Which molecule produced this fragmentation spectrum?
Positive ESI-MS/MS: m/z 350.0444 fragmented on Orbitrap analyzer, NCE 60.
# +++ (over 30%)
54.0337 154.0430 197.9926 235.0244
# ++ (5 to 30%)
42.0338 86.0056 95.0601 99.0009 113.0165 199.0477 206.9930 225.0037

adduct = [M+H]+
formula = C12H11ClF3N5S
smiles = Cc1nnc(N2CC(Nc3ncc(C(F)(F)F)cc3Cl)C2)s1
